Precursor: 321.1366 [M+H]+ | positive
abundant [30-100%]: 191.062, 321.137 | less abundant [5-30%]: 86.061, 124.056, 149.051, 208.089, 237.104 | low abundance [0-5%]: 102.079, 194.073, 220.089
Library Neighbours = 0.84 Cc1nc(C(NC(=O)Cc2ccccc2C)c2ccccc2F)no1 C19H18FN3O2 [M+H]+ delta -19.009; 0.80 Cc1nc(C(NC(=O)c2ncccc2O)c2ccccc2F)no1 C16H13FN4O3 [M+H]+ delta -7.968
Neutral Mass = 320.1285
Candidate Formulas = C7H19ClF2N8O2 (+1.8 ppm), C15H17FN4O3 (+2.7 ppm), C15H20N4O2S (-4.3 ppm), C15H20ClF3N2 (+8.2 ppm); 49 CHNOPSFCl formulas within 10 ppm
Formula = C15H17FN4O3
Precursor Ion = C15H18FN4O3+
Fragments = 237.104 C12H14FN2O2+; 191.062 C10H8FN2O+; 86.061 C4H8NO+
Groups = amide; secondary amine; benzene ring; morpholine; aryl fluoride
Smiles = Cc1nc(C(NC(=O)C2CNCCO2)c2ccccc2F)no1
Instrument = Bruker timsTOF Pro 2
Collision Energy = 20 eV
Ccs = 177.6
